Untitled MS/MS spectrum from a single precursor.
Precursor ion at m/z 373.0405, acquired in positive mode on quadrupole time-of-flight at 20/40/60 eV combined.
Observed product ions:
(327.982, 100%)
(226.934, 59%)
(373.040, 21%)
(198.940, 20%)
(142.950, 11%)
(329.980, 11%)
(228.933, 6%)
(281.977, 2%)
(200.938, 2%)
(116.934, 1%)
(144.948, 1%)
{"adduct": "[M+H]+", "formula": "C14H17BrN2O5", "smiles": "CN(C)CCN(CC(=O)O)C(=O)c1cc(Br)c2c(c1)OCO2"}
